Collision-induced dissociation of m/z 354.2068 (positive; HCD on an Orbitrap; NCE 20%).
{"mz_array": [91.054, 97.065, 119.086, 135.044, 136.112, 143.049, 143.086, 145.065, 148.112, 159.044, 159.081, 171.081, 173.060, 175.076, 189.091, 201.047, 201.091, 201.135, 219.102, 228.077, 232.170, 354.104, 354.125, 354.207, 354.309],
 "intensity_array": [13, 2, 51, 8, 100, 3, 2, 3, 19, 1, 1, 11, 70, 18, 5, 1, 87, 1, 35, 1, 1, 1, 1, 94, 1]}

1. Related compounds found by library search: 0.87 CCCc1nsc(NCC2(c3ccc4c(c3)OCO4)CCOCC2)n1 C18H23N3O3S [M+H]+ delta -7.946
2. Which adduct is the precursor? [M+H]+
3. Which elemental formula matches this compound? C22H27NO3
4. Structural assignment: C1Oc2ccc(C3(CNCC(C)c4ccccc4)CCOCC3)cc2O1
